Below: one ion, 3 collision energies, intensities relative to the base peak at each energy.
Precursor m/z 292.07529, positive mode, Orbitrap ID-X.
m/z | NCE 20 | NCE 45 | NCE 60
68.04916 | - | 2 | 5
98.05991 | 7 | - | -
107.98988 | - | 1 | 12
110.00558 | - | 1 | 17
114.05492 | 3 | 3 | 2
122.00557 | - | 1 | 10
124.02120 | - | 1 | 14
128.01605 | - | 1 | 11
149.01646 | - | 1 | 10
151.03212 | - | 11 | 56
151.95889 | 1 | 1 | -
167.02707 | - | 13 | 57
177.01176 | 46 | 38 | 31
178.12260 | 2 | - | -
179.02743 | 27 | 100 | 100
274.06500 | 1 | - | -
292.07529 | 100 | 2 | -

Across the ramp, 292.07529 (C13H14N3O3S+) is the base peak at the low end and 179.02743 (C8H7N2OS+) at the high end.
{"adduct": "[M+H]+", "fragments": "179.02743 C8H7N2OS+; 177.01176 C8H5N2OS+; 151.03212 C7H7N2S+; 149.01646 C7H5N2S+", "formula": "C13H13N3O3S", "smiles": "Cc1nsc2ncc(C(=O)N3CCC(C(=O)O)C3)cc12", "name": "1-{3-methyl-[1,2]thiazolo[5,4-b]pyridine-5-carbonyl}pyrrolidine-3-carboxylic acid"}
